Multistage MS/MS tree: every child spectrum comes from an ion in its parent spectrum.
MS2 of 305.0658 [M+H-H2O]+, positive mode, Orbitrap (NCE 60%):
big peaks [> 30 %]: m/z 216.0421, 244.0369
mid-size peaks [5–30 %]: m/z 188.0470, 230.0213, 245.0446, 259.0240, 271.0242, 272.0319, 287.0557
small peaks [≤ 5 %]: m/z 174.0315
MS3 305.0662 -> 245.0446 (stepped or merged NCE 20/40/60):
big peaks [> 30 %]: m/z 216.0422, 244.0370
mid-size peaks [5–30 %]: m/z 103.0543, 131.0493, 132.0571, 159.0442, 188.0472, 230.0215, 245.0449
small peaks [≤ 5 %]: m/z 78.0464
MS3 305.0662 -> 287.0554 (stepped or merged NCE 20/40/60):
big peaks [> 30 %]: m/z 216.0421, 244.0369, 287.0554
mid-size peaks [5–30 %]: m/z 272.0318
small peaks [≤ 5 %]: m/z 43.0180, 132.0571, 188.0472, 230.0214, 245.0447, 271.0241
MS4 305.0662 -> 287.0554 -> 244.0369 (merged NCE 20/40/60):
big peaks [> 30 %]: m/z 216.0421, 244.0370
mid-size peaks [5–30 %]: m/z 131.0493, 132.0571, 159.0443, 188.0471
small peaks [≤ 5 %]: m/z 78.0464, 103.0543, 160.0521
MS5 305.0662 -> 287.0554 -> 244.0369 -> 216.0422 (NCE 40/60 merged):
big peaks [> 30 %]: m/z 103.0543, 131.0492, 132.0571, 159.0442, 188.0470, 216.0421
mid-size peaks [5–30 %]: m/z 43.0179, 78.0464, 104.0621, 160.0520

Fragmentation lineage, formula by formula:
C15H13O7+ -(C2H4O2)-> C13H9O5+
C15H13O7+ -(H2O)-> C15H11O6+ -(C2H3O)-> C13H8O5+ -(CO)-> C12H8O4+
formula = C15H14O8
class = Organoheterocyclic compounds > Benzopyrans > 1-benzopyrans
smiles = COC(=O)c1c(O)c(O)cc2oc3c(c(=O)c12)COC(C)(O)C3
